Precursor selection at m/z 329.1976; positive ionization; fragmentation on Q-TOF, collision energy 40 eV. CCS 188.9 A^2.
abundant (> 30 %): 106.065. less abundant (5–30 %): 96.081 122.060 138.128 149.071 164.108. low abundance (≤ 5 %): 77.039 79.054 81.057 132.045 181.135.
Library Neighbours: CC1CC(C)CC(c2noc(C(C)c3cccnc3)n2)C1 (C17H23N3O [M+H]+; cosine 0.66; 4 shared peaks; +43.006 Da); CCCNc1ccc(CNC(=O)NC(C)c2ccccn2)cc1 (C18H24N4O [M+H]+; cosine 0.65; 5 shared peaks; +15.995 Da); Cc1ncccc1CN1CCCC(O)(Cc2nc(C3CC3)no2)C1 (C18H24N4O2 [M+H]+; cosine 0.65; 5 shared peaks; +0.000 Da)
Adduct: [M+H]+
Neutral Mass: 328.1899
Candidate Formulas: C18H24N4O2 (+1.2 ppm), C15H30F2O3S (+5.9 ppm), C10H29ClN8S (-6.5 ppm); 31 CHNOPSFCl formulas within 10 ppm
Formula: C18H24N4O2
Fragments: 164.108 C10H14NO+, 138.128 C9H16N+, 122.060 C7H8NO+, 106.065 C7H8N+, 96.081 C6H10N+
Rdbe: 9
Smiles: c1(CNC(=O)c2cc(C)n(C(C)C)c2C)ccc(NC(N)=O)cc1
